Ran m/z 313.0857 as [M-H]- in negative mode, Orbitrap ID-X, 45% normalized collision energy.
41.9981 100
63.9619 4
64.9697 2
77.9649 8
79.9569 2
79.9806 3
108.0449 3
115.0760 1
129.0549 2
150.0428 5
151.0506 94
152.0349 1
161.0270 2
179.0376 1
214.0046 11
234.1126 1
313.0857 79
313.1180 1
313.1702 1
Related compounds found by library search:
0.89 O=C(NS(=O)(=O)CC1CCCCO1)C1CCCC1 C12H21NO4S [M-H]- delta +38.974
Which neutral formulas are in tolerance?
C15H15N4O2P (-0.9 ppm), C13H18N2O5S (-2.1 ppm), C9H14F4N6S (-2.2 ppm), C19H16F2S (-3.5 ppm); 32 CHNOPSFCl formulas within 5 ppm
Composition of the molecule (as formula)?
C13H18N2O5S
Which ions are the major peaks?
214.0046 C7H6N2O4S-, 151.0506 C7H7N2O2-, 41.9981 CNO-
To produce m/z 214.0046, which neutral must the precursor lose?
C6H11O
Any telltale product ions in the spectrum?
41.9981 = cyanate
What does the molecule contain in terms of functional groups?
amide; sulfonamide; pyridine
Resolved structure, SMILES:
c1c(C(=O)NS(=O)(=O)CC2CCCCO2)ccc(=O)n1C
